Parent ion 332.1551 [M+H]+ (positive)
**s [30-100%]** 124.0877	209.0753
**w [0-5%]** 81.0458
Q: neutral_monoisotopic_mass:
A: 331.1467
Q: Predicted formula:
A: C16H21N5OS
Q: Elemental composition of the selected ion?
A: C16H22N5OS+
Q: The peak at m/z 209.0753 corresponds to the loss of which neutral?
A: C6H9N3
Q: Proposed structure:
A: CN(Cc1cnccn1)C(=O)Nc1ncc(C2CCCCC2)s1
Q: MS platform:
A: Bruker timsTOF Pro 2
Q: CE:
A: 20 eV
Q: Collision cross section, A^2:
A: 181.1
